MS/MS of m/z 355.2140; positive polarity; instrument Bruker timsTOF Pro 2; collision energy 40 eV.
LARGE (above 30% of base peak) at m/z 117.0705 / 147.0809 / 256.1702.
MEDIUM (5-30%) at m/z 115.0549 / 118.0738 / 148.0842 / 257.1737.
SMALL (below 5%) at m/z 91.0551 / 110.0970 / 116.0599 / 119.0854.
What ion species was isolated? [M+H]+
Candidate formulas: C17H27FN4O3 (0.0 ppm), C15H29F3N4S (+0.6 ppm), C20H26N4O2 (+3.2 ppm), C19H30O6 (+7.0 ppm), C13H31FN6S2 (+8.9 ppm); 37 CHNOPSFCl formulas within 10 ppm
Suggest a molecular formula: C20H26N4O2
List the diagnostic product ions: 91.0551 = benzyl/tropylium
Key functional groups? tertiary amine; benzene ring; pyrrolidine
Structure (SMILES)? Cn1c(C2C(C3CC3)CCN2Cc2cccc3c2CCOC3)n[nH]c1=O
